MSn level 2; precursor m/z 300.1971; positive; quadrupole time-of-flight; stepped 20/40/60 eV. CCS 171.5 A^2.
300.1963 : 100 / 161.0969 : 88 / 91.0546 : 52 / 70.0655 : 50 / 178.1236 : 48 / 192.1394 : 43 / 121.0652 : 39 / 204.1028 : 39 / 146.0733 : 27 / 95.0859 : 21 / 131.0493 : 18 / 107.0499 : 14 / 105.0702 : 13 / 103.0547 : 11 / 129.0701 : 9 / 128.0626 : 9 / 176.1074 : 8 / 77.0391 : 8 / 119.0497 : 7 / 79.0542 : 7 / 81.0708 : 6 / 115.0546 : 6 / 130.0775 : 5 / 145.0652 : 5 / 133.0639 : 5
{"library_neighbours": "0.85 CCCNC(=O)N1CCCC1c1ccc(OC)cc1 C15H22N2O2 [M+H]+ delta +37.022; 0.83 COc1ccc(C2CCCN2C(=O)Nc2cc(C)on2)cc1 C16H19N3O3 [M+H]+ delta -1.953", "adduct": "[M+H-H2O]+", "formula": "C19H27NO3", "precursor_ion": "C19H26NO2+", "fragments": "192.1394 C12H18NO+; 178.1236 C11H16NO+; 161.0969 C11H13O+; 91.0546 C7H7+; 70.0655 C4H8N+", "smiles": "COc1ccccc1C1CCCN1C(=O)CC1(O)CCCCC1"}
